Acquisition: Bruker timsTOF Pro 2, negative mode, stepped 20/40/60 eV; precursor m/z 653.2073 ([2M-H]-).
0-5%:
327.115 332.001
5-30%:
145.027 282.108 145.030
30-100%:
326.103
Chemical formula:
C16H16F3NO3
Substructures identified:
carboxylic acid, amide, benzene ring, pyrrolidine, aryl fluoride
Structure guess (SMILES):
O=C(c1ccc(C(F)F)cc1F)N1CCC2(C(=O)O)CCCC12
Any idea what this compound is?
rac-(3aR,6aS)-1-[4-(difluoromethyl)-2-fluorobenzoyl]-octahydrocyclopenta[b]pyrrole-3a-carboxylic acid
